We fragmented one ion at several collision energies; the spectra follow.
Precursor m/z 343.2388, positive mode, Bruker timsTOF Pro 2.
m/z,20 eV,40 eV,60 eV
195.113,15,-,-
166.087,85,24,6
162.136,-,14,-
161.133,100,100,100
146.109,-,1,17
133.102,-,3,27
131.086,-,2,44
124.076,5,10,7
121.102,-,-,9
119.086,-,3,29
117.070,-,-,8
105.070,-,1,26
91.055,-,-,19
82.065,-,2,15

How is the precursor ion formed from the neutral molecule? [M+H]+
Fragmentation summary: 195.113 C10H15N2O2+, 166.087 C9H12NO2+, 161.133 C12H17+, 146.109 C11H14+, 133.102 C10H13+, 131.086 C10H11+, 91.055 C7H7+, 82.065 C5H8N+
Assigned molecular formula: C21H30N2O2
Candidate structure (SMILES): Cc1noc(C)c1C(C)CC(=O)NCc1c(C)c(C)c(C)c(C)c1C
